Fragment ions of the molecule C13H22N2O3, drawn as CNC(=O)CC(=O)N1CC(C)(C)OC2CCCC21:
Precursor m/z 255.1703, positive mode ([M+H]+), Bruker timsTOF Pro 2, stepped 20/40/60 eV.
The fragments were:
<peaks>
[72.081:3.7]
[82.066:2.2]
[84.081:2.1]
[85.065:7.4]
[98.060:2.6]
[100.040:3.0]
[136.113:2.0]
[138.128:58.6]
[140.071:2.4]
[153.103:7.8]
[154.123:2.6]
[156.139:41.0]
[171.114:14.4]
[182.118:11.9]
[183.116:2.7]
[206.118:7.4]
[224.129:7.6]
[237.161:39.7]
[255.171:100.0]
</peaks>
